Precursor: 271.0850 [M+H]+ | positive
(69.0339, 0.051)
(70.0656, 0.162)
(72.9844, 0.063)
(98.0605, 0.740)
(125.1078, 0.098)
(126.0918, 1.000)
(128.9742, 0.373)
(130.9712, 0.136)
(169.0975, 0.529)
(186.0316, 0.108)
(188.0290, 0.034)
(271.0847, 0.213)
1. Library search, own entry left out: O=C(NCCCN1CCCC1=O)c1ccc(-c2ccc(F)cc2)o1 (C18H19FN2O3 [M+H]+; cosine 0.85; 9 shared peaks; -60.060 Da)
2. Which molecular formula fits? C12H15ClN2O3
3. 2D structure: O=C(NCCCN1CCCC1=O)c1ccc(Cl)o1
4. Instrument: Bruker timsTOF Pro 2
5. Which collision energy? 20/40/60 eV combined
6. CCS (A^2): 159.3
